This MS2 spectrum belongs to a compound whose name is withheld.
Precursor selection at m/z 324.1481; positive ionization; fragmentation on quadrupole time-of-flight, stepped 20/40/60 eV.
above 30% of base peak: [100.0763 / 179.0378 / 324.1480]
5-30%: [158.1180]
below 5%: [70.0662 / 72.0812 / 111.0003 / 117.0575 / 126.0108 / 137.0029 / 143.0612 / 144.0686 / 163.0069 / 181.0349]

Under [M+H]+, neutral M equals 324.1481 - 1.0073 = 323.1408 Da.
Considering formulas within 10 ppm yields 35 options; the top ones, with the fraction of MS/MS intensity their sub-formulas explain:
C16H22ClN3O2 +2.4 ppm, 99%
C14H21N5O2S -2.4 ppm, 99%
C15H22N3O3P +2.9 ppm, 99%
C14H18FN5O3 +4.5 ppm, 99%
C17H17N5O2 +8.0 ppm, 98%
Fragments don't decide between C16H22ClN3O2 and C14H21N5O2S here. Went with C16H22ClN3O2 (+2.4 ppm, RDBE 7).
Peak-by-peak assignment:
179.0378 C9H8ClN2+, loss of C7H15NO2
158.1180 C8H16NO2+, loss of C8H7ClN2
100.0763 C5H10NO+, loss of C11H13ClN2O; methylene-morpholinium
Bond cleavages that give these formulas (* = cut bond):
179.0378 *Cc1nc2ccc(Cl)cc2n1C
158.1180 *CN1CCOCC1CCOC
The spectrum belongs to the C16H22ClN3O2 compound COCCC1COCCN1Cc1nc2ccc(Cl)cc2n1C.
